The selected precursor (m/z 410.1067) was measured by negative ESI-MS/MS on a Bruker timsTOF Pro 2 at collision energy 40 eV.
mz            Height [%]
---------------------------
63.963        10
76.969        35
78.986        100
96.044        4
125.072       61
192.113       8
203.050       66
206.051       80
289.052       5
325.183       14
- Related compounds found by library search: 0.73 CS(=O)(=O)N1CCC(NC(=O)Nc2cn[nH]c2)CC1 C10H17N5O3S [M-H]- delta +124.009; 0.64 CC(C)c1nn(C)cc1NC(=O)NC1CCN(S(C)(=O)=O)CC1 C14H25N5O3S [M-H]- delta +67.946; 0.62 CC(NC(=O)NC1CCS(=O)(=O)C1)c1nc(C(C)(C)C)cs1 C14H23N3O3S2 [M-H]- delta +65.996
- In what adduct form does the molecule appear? [M-H]-
- exact_mass_neutral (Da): 411.1132
- Which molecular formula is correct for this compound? C17H22ClN5O3S
- What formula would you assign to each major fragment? 125.072 C6H9N2O-; 96.044 C5H6NO-; 78.986 CH3O2S-; 76.969 CHO2S-; 63.963 O2S-
- Proposed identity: 3-chloro-6-(3,5-dimethyl-1H-pyrazol-1-yl)-N-(1-methanesulfonylpiperidin-3-yl)pyridine-2-carboxamide
- In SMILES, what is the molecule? Cc1cc(C)n(-c2ccc(Cl)c(C(=O)NC3CCCN(S(C)(=O)=O)C3)n2)n1
